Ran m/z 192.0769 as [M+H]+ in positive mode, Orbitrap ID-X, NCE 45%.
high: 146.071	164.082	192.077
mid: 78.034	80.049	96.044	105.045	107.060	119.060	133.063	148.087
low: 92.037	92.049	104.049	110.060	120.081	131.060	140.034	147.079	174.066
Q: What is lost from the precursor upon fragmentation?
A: CO (carbon monoxide) to 164.082, CO2 (carbon dioxide) to 148.087, CH2O2 (formic acid (or H2O + CO)) to 146.071
Q: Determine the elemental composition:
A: C9H9N3O2
Q: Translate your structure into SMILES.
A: Cc1nn(C)c2ncc(C(=O)O)cc12
